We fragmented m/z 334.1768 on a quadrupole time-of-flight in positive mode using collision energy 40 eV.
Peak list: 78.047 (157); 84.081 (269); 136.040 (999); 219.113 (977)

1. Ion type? [M+H]+
2. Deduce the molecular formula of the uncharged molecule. C17H23N3O4
3. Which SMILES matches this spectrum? C1CCN(Cc2ccccc2[N+](=O)[O-])C(C(=O)N2CCOCC2)C1
